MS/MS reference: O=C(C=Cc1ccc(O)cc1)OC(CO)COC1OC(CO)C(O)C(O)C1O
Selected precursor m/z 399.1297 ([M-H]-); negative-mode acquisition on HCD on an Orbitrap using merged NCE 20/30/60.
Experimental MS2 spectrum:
large (> 30 %) at m/z 119.0495 [C8H7O-] / 145.0287 [C9H5O2-] / 163.0392 [C9H7O3-] / 399.1290 [C18H23O10-].
medium (5–30 %) at m/z 59.0132 [C2H3O2-] / 71.0132 [C3H3O2-] / 89.0237 [C3H5O3-] / 101.0237 [C4H5O3-] / 117.0339 [C8H5O-].
small (≤ 5 %) at m/z 85.0288 [C4H5O2-] / 219.0656 [C12H11O4-].
